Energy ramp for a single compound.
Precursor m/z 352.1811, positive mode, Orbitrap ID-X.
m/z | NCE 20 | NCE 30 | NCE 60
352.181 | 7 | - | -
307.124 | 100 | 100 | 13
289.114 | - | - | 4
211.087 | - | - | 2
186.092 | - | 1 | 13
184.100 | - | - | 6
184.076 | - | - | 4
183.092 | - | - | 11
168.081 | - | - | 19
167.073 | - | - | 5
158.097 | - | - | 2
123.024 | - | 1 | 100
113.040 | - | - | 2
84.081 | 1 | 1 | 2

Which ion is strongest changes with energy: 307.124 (C19H16FN2O+) at the low end, 123.024 (C7H4FO+) at the high end.
{"adduct": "[M+H]+", "fragments": "307.124 C19H16FN2O+; 183.092 C12H11N2+; 168.081 C12H10N+; 123.024 C7H4FO+", "formula": "C21H22FN3O", "class": "Organoheterocyclic compounds > Indoles and derivatives > Carbazoles", "smiles": "CN(C)C1CCc2[nH]c3ccc(NC(=O)c4ccc(F)cc4)cc3c2C1"}
